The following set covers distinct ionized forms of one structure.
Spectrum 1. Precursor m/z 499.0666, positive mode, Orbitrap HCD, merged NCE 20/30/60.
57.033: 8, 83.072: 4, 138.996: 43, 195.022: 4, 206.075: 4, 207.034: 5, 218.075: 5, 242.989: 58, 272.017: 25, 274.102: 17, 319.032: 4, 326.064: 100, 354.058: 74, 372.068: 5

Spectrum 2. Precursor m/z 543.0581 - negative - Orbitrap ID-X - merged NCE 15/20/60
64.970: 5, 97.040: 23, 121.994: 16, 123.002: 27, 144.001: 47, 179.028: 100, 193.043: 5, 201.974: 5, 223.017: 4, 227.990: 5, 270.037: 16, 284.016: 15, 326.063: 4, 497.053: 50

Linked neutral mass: 498.0593 from 499.0666 as [M+H]+; 498.0599 from 543.0581 as [M+HCOO]-
formula: C20H20ClFN4O4S2
fragments: from the [M+HCOO]- precursor, 497.053 C20H19ClFN4O4S2-; 284.016 C12H11ClNO3S-; 193.043 C11H10ClO-; 97.040 C4H5N2O-; 64.970 HO2S-
smiles: CCc1nc(-c2csc(S(=O)(=O)N3CCCC(C(=O)Nc4ccc(F)c(Cl)c4)C3)c2)no1
